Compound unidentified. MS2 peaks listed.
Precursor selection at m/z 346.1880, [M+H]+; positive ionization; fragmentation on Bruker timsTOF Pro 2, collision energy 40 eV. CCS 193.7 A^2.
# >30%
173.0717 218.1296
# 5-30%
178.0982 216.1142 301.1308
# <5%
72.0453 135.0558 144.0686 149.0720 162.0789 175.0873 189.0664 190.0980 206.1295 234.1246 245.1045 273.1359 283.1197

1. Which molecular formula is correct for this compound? C17H23N5O3
2. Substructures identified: amide; alcohol; pyridine; pyrrolidine; pyrazole
3. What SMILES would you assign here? CCn1cc(OC2CN(c3ccc(C(=O)N(C)C)cn3)CC2O)cn1
